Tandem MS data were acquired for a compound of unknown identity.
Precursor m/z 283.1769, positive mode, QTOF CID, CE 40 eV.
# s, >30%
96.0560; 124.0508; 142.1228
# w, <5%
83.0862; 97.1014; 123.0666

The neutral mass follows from [M+H]+ as 283.1769 - 1.0073 = 282.1696 Da.
Elemental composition C13H22N4O3 (+1.5 ppm, RDBE 5), picked from 10 formulas within 10 ppm.
Peak-by-peak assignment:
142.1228 C8H16NO+, loss of C5H7N3O2
124.0508 C5H6N3O+, loss of C8H17NO2
123.0666 C5H7N4+, loss of C8H16O3
96.0560 C4H6N3+, loss of C9H17NO3
83.0862 C6H11+, loss of C7H12N4O3
Compound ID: (3S)-5-methyl-3-{[2-(3-methyl-1H-1,2,4-triazol-5-yl)acetamido]methyl}hexanoic acid; molecular formula C13H22N4O3; SMILES Cc1n[nH]c(CC(=O)NCC(CC(=O)O)CC(C)C)n1
